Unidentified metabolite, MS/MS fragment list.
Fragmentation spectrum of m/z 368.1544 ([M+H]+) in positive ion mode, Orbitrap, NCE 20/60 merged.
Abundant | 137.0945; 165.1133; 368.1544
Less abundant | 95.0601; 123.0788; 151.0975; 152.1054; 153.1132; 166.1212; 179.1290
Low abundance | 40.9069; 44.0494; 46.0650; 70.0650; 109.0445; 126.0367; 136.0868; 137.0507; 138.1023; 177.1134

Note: [M+H]+ assumed; M = 368.1544 - 1.0073 = 367.1471 Da.
Taking C16H22FN5O2S from the 38 candidates at 5 ppm (-1.9 ppm error, RDBE 8).
Reading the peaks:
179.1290 C9H15N4+, loss of C7H8FNO2S
166.1212 C8H14N4+, loss of C8H9FNO2S
165.1133 C8H13N4+, loss of C8H10FNO2S
152.1054 C7H12N4+, loss of C9H11FNO2S
151.0975 C7H11N4+, loss of C9H12FNO2S
137.0945 C7H11N3+, loss of C9H12FN2O2S
123.0788 C6H9N3+, loss of C10H14FN2O2S
Each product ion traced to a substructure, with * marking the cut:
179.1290 *CCNc1cc(N(C)C)nc(C)n1
166.1212 *CNc1cc(N(C)C)nc(C)n1
165.1133 *CNc1cc(N(C)C)nc(C)n1
152.1054 *Nc1cc(N(C)C)nc(C)n1
Answer: C16H22FN5O2S, Cc1nc(NCCNS(=O)(=O)c2cc(F)ccc2C)cc(N(C)C)n1
